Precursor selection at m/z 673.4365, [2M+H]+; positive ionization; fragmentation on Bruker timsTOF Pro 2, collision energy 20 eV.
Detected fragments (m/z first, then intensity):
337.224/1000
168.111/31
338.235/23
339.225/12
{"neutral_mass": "336.2161", "precursor_ion": "C34H57N8O6+", "fragments": "337.224 C17H29N4O3+, 168.111 C8H14N3O+", "formula": "C17H28N4O3", "rdbe": "6", "groups": "methoxy, urea", "smiles": "COCCC1(CNC(=O)NC2(c3noc(C)n3)CCCC2)CCC1"}
